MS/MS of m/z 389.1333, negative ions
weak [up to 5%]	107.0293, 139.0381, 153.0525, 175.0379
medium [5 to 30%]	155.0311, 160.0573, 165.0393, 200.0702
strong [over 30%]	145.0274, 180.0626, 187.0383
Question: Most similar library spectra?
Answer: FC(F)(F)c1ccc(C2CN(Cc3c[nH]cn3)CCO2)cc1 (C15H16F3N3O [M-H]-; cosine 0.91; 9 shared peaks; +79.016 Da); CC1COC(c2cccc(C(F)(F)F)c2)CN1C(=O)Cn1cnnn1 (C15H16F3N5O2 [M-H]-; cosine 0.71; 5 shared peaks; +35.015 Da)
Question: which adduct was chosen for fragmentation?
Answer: [M+HCOO]-
Question: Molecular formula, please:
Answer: C16H19F3N2O3
Question: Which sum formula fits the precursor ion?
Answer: C17H20F3N2O5-
Question: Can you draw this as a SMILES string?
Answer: c1cc(C2CN(C(=O)NC3CCOC3)CCO2)ccc1C(F)(F)F
Question: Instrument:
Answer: Bruker timsTOF Pro 2
Question: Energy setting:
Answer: 60 eV
Question: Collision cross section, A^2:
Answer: 188.7
